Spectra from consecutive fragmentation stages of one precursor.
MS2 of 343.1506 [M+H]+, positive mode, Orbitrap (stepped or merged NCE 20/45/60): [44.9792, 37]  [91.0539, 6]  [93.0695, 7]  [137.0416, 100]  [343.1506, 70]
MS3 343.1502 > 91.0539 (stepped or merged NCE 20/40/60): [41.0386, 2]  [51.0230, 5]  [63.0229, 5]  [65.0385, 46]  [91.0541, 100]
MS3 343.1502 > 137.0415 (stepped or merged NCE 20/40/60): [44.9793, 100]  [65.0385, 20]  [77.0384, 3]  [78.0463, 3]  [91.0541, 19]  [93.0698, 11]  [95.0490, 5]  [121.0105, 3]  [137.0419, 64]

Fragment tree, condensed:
C16H27N2O2S2+ -(C9H20N2O2S2)-> C7H7+
C16H27N2O2S2+ -(C8H18N2O2S)-> C8H9S+
FORMULA	C16H26N2O2S2
SMILES	CCS(=O)(=O)NCC1CCN(Cc2ccccc2SC)CC1
